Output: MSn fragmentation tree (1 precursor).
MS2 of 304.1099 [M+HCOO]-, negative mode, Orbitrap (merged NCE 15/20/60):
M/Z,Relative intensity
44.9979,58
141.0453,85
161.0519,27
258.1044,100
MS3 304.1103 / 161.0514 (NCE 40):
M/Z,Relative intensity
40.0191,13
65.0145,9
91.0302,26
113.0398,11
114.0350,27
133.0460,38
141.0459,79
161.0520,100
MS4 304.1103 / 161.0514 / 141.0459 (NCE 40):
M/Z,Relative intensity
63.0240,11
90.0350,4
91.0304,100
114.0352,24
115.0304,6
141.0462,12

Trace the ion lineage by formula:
C15H15FN3O3-, minus C6H9NO3 gives C9H6FN2-, minus FH gives C9H5N2-
- Proposed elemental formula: C14H14FN3O
- SMILES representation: O=C(NCC1CC1)c1cc(-c2ccn[nH]2)ccc1F
